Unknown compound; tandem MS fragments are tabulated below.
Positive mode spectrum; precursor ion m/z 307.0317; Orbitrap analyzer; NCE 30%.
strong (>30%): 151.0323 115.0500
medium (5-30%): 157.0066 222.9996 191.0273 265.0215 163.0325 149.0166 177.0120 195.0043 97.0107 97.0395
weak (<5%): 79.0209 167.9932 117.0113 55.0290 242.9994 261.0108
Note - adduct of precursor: [M+H]+
Chemical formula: C12H10N4O2S2
Which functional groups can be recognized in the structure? amide, thioether, benzene ring, thiazole
Deduced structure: Cc1nnc(SCC(=O)Nc2nc3ccccc3s2)o1
